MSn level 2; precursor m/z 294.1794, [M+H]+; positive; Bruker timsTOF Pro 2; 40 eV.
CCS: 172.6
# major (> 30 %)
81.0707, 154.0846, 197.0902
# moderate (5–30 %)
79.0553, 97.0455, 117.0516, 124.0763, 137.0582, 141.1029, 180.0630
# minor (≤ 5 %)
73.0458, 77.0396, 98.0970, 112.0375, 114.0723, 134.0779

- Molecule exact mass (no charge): 293.1715
- MolecularFormula: C13H22F3N3O
- Which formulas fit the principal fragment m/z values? 197.0902 C7H12F3N2O+; 180.0630 C7H9F3NO+; 154.0846 C6H11F3N+; 141.1029 C7H13N2O+; 137.0582 C6H8F3+; 124.0763 C7H10NO+; 117.0516 C6H7F2+; 81.0707 C6H9+
- Functional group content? primary amine; urea; trifluoromethyl
- In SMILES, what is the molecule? CC1(CC(F)(F)F)CN(C(=O)NC2CCC(CN)C2)C1
